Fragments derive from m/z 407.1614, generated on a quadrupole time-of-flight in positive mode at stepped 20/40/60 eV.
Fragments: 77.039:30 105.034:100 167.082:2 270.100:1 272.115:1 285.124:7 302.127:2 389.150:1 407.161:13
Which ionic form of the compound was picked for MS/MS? [M+H]+. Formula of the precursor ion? C23H23N2O5+. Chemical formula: C23H22N2O5. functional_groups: amide, methoxy, benzene ring. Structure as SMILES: c1ccccc1C(=O)Nc1cc(OC)c(NC(=O)COc2ccccc2)cc1OC. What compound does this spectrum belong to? N-[2,5-dimethoxy-4-(2-phenoxyacetamido)phenyl]benzamide.
